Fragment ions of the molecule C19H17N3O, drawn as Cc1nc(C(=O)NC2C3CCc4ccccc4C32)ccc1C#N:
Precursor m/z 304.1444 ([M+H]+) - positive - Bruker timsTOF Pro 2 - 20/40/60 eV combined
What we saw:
# mass/charge Abund Ion
90.034 6 C6H4N+
115.054 10 C9H7+
117.045 26 C7H5N2+
127.054 13 C10H7+
128.062 76 C10H8+
143.086 100 C11H11+
145.040 6 C8H5N2O+
174.066 8 C9H8N3O+
Ion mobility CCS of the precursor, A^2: 171.0
